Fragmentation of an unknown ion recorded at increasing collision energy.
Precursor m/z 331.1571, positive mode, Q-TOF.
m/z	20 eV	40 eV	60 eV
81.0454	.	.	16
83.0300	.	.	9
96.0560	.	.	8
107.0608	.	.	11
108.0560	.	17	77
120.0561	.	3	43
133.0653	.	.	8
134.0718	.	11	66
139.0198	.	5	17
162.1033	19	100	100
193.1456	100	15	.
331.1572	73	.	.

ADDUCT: [M+H]+
FRAGMENTS: 139.0198 C7H4FO2+, 134.0718 C7H8N3+, 120.0561 C6H6N3+, 108.0560 C5H6N3+, 107.0608 C6H7N2+
FORMULA: C17H19FN4O2
SMILES: CN(C(=O)c1cc(F)ccc1O)C1CCCN(c2cccnn2)C1
